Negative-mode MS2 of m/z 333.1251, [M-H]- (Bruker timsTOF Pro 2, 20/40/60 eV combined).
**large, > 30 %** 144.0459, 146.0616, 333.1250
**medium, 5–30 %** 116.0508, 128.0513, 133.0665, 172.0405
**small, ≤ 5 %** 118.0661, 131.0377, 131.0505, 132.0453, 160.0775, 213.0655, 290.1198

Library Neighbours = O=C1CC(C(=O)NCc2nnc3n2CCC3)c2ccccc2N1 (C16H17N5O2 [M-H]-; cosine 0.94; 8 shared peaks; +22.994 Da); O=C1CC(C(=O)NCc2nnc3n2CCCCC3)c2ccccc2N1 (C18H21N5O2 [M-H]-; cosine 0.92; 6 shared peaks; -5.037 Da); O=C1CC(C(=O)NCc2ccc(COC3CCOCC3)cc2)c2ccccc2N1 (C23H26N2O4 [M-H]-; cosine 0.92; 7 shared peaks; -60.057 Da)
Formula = C20H18N2O3
Precursor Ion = C20H17N2O3-
Smiles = Cc1c(CNC(=O)C2CC(=O)Nc3ccccc32)oc2ccccc12
Name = N-[(3-methyl-1-benzofuran-2-yl)methyl]-2-oxo-1,2,3,4-tetrahydroquinoline-4-carboxamide
